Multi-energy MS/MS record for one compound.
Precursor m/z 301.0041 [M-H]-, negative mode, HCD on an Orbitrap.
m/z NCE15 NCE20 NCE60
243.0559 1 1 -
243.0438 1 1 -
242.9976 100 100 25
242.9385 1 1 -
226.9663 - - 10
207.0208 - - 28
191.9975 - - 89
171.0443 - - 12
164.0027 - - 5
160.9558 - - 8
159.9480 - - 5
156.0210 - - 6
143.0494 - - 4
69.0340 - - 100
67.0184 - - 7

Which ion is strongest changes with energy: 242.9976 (C11H9Cl2O2-) at the low end, 69.0340 (C4H5O-) at the high end.
fragments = 242.9976 C11H9Cl2O2-; 207.0208 C11H8ClO2-; 191.9975 C10H5ClO2-; 171.0443 C11H7O2-; 69.0340 C4H5O-
formula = C13H12Cl2O4
smiles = C=C(CC)C(=O)c1ccc(OCC(=O)O)c(Cl)c1Cl
name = Ethacrynic acid
